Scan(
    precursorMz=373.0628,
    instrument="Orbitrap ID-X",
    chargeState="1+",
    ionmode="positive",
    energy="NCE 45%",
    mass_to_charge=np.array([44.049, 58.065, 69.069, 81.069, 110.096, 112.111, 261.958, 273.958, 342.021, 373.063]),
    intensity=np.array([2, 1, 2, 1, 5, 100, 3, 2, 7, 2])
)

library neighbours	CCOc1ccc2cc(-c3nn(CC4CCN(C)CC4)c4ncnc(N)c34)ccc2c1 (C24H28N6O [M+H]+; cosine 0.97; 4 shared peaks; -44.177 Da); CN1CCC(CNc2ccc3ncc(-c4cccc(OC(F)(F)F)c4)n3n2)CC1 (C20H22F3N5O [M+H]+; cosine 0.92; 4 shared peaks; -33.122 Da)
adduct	[M+H]+
formula	C12H17IN6
fragments	342.021 C11H13IN5+; 261.958 C5H5IN5+; 112.111 C7H14N+; 110.096 C7H12N+
smiles	CN1CCC(Cn2nc(I)c3c(N)ncnc32)CC1
